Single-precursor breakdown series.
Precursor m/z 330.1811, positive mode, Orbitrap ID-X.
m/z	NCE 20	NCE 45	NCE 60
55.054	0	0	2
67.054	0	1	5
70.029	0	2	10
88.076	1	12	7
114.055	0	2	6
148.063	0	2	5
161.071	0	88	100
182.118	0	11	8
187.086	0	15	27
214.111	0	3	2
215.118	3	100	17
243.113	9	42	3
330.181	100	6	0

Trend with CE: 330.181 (C18H24N3O3+) dominant early, 161.071 (C9H9N2O+) dominant late.
Which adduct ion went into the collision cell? [M+H]+
What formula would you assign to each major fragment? 243.113 C14H15N2O2+; 215.118 C13H15N2O+; 187.086 C11H11N2O+; 182.118 C10H16NO2+; 161.071 C9H9N2O+; 88.076 C4H10NO+
Write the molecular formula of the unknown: C18H23N3O3
SMILES: Cc1ccc2oc(N3CCC(C(=O)N4CCOCC4)CC3)nc2c1
